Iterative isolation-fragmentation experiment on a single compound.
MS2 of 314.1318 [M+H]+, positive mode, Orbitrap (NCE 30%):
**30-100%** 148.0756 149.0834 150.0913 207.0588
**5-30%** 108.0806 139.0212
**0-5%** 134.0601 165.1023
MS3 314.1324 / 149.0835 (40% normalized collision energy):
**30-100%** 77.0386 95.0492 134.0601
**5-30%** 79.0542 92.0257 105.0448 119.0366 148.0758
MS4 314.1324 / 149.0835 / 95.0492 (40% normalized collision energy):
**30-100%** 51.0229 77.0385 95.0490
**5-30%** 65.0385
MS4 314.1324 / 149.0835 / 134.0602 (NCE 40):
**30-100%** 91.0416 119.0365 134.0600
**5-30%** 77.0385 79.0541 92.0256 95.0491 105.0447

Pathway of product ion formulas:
C17H20N3OS+, minus C8H9N2S gives C9H11NO+, minus C3H4N gives C6H7O+
C17H20N3OS+, minus C8H9N2S gives C9H11NO+, minus CH3 gives C8H8NO+
{"formula": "C17H19N3OS", "smiles": "COc1ccc(C(C)=NNC(=S)Nc2cccc(C)c2)cc1"}
